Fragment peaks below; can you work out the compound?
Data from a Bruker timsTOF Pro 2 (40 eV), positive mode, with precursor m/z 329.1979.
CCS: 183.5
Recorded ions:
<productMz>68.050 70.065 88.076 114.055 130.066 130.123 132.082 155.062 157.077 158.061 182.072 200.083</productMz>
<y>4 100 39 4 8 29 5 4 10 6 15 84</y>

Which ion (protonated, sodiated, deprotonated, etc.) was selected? [M+H]+
Predicted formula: C18H24N4O2
Give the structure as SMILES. c1ccccc1-c1cn(C)nc1NC(=O)N1CCC(OC(C)C)C1
